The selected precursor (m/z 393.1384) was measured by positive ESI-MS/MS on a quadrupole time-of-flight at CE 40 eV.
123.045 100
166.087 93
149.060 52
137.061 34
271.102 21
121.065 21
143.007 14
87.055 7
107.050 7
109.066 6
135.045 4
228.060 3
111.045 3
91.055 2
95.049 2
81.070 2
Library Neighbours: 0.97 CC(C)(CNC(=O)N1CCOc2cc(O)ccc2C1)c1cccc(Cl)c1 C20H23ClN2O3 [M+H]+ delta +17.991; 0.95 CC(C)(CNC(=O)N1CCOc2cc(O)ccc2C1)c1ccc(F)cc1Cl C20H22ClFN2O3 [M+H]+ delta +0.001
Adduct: [M+H]+
Formula: C20H22ClFN2O3
Fragments: 271.102 C13H17ClFN2O+, 149.060 C9H9O2+, 107.050 C7H7O+, 87.055 C3H7N2O+
Diagnostic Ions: 107.050 = hydroxybenzyl
Smiles: CC(C)(CNC(=O)N1CCOc2cc(O)ccc2C1)c1cccc(Cl)c1F
Name: N-[2-(3-chloro-2-fluorophenyl)-2-methylpropyl]-8-hydroxy-2,3,4,5-tetrahydro-1,4-benzoxazepine-4-carboxamide
